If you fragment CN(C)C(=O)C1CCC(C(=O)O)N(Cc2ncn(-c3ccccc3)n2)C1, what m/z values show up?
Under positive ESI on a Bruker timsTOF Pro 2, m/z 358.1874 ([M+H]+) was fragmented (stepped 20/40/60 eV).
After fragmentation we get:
    77.039  8
    103.055  57
    131.061  10
    158.072  68
    213.114  22
    267.124  27
    285.135  8
    312.182  85
    358.188  100
Ion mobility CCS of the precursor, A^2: 188.0
